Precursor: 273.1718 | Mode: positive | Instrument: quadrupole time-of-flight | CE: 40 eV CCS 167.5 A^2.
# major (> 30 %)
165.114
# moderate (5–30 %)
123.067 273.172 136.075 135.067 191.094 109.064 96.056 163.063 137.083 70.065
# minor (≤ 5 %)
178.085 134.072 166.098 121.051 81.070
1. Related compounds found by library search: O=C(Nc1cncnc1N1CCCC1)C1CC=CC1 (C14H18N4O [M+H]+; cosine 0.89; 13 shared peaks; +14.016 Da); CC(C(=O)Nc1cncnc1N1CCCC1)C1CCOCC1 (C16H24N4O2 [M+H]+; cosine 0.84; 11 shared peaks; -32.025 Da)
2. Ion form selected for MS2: [M+H]+
3. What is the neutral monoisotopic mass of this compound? 272.1637
4. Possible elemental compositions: C12H21FN4O2 (-1.2 ppm), C15H20N4O (+3.0 ppm), C15H28S2 (+4.7 ppm), C10H20F4N4 (+7.8 ppm); 11 CHNOPSFCl formulas within 10 ppm
5. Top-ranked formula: C15H20N4O
6. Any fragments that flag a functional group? 70.065 = pyrrolinium (proline/pyrrolidine immonium)
7. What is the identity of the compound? N-[4-(pyrrolidin-1-yl)pyrimidin-5-yl]hept-6-ynamide
8. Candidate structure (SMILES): C#CCCCCC(=O)Nc1cncnc1N1CCCC1
